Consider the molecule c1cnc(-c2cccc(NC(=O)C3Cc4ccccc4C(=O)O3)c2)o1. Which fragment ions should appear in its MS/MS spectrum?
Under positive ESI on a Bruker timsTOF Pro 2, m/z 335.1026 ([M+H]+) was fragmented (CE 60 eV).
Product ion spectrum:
77.039   43 C6H5+ / 91.055   100 C7H7+ / 103.055   74 C8H7+ / 104.052   26 / 119.050   35 C8H7O+ / 131.050   44 C9H7O+ / 132.045   28 C8H6NO+ / 144.045   47 C9H6NO+
